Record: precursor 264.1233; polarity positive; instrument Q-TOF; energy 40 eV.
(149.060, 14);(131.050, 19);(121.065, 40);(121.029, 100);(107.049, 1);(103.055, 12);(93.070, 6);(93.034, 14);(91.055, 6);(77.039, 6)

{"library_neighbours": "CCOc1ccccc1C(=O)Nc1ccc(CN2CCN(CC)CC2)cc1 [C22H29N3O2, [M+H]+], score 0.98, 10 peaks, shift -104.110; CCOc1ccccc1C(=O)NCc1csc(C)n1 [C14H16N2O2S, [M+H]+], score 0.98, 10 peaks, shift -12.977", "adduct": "[M+H]+", "formula": "C14H17NO4", "precursor_ion": "C14H18NO4+", "diagnostic_ions": "77.039 = phenyl", "groups": "carboxylic acid; amide; benzene ring; pyrrolidine", "smiles": "C1CCC(C(=O)O)N1C(=O)c1ccccc1OCC"}
